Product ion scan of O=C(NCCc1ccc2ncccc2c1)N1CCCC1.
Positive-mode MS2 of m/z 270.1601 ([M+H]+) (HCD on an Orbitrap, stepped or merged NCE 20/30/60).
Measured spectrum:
(55.0542,23)
(70.0650,21)
(72.0807,55)
(98.0600,133)
(115.0865,22)
(143.0729,999)
(154.0651,42)
(155.0730,34)
(156.0807,760)
(199.0867,934)
(270.1606,809)
